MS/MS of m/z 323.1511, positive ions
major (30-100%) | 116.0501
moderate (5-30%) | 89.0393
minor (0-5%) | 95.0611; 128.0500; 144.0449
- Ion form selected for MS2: [M+H]+
- From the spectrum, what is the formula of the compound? C18H18N4O2
- Give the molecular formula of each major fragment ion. 144.0449 C9H6NO+; 116.0501 C8H6N+
- Substructures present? amide; benzene ring; pyridine; piperidine; pyrazole
- What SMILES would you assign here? O=C(c1cc(O)nc2ccccc12)N1CCC(c2ccn[nH]2)CC1
- Instrument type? Bruker timsTOF Pro 2
- Which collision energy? 60 eV
- CCS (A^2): 179.0
